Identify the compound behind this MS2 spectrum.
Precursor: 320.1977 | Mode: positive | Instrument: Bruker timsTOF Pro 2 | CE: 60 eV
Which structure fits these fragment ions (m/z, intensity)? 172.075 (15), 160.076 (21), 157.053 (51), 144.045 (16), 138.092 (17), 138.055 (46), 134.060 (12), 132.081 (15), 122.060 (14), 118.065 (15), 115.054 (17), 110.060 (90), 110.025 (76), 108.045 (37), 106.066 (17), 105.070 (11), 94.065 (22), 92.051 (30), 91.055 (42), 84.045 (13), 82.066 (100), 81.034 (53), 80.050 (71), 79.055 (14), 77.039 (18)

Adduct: [M+H]+
Neutral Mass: 319.1896
Formula: C17H25N3O3
Groups: amide, tertiary amine, furan
Smiles: CN(C)C(CNC(=O)C1(C(=O)NC2CC2)CCC1)c1ccco1
